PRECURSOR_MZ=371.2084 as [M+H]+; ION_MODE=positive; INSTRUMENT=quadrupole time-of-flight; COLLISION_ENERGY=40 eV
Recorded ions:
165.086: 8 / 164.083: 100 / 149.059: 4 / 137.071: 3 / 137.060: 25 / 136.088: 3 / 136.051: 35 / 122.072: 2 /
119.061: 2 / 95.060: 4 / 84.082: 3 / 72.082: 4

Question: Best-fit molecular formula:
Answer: C20H26N4O3
Question: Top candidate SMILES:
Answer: C1CC1c1nn(C)cc1NC(=O)N1Cc2ccc(OC)cc2OC(C)(C)C1
